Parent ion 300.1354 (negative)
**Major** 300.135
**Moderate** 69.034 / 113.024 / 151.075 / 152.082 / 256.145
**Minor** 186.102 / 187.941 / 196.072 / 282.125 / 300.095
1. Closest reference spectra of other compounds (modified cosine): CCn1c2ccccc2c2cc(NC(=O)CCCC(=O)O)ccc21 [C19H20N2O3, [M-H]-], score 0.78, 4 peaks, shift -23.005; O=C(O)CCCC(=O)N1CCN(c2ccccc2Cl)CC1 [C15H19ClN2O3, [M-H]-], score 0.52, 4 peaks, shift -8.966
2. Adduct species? [M-H]-
3. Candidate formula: C16H19N3O3
4. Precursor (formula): C16H18N3O3-
5. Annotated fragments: 256.145 C15H18N3O-; 113.024 C5H5O3-; 69.034 C4H5O-
6. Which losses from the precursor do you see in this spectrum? CO2 (carbon dioxide) to 256.145
7. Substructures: carboxylic acid; amide; benzene ring; pyrazole
8. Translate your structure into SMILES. Cc1ccccc1Cn1ccc(NC(=O)CCCC(=O)O)n1
9. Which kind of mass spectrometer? Orbitrap ID-X
10. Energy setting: NCE 20
